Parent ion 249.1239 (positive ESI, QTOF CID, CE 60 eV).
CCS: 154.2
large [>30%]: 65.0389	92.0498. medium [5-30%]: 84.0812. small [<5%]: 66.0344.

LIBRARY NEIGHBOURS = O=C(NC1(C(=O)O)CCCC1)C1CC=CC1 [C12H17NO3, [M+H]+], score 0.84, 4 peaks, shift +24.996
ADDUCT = [M+H]+
FORMULA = C13H16N2O3
PRECURSOR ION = C13H17N2O3+
FRAGMENTS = 92.0498 C6H6N+, 84.0812 C5H10N+, 65.0389 C5H5+
SMILES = Cc1cccc(C(=O)N2CCCCC2C(=O)O)n1
NAME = 1-(6-methylpyridine-2-carbonyl)piperidine-2-carboxylic acid
